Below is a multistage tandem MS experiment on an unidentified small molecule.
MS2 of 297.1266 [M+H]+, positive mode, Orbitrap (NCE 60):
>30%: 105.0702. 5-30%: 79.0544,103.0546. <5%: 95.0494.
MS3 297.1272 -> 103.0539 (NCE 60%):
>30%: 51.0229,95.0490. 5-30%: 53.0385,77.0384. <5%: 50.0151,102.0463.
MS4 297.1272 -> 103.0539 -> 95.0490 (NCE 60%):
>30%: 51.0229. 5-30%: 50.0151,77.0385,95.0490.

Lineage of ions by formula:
C14H21N2O3S+ -(C6H14N2O3S)-> C8H7+
{"formula": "C14H20N2O3S", "smiles": "Cc1cccc(CNC2(C(N)=O)CCS(=O)(=O)CC2)c1"}
